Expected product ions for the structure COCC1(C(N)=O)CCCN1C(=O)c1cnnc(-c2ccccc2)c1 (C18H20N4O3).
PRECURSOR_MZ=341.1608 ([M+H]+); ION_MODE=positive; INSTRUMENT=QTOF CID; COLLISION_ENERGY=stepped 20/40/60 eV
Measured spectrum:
strong (>30%): 341.1612 156.0689
medium (5-30%): 185.0714 155.0611 129.0581 127.0550 114.0920
weak (<5%): 296.1397 198.1030 184.0629 183.0560 130.0657 104.0500 102.0471 82.0654 77.0389
